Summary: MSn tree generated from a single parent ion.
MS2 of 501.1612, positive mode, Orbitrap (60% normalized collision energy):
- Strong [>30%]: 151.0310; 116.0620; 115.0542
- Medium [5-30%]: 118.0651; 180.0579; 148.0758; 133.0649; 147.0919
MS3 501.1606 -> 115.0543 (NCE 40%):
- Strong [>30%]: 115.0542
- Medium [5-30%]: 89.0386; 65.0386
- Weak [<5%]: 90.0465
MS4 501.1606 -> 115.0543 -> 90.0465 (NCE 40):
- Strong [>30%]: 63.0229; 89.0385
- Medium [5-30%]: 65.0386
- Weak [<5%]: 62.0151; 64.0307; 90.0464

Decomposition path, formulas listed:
C26H30ClN2O4S+ -(C17H23ClN2O4S)-> C9H7+ -(C2H)-> C7H6+
Which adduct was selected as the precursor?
[M+H]+
Formula:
C26H29ClN2O4S
Predicted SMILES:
COc1ccc(S(=O)(=O)N(CCO)c2ccccc2CN(C)CC=Cc2ccc(Cl)cc2)cc1
Any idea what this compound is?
kn-93
